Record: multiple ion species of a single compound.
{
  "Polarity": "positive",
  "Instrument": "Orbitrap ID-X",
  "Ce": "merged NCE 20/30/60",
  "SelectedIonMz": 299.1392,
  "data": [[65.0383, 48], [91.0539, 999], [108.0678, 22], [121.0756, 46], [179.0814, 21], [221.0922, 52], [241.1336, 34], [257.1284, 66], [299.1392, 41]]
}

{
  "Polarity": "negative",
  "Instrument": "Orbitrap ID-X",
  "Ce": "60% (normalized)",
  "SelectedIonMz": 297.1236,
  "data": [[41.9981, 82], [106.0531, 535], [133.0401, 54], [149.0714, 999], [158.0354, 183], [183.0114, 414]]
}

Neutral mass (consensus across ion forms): 298.1319 from 299.1392 as [M+H]+; 298.1309 from 297.1236 as [M-H]-
Q: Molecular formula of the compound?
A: C17H18N2O3
Q: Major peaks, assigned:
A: from the [M-H]- precursor, 149.0714 C8H9N2O-, 133.0401 C7H5N2O-, 106.0531 C6H6N2-, 41.9981 CNO-
Q: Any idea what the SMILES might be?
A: c1cc(NC(=O)COCc2ccccc2)ccc1NC(C)=O
